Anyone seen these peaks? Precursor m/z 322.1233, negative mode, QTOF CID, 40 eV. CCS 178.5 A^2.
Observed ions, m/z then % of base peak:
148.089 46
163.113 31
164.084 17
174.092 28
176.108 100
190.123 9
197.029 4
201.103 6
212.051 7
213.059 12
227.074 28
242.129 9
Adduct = [M-H]-
Formula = C15H21N3O3S
Smiles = COc1cc(C)c(S(=O)(=O)Nc2c[nH]nc2C)cc1C(C)C
Name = 4-methoxy-2-methyl-N-(3-methyl-1H-pyrazol-4-yl)-5-(propan-2-yl)benzene-1-sulfonamide
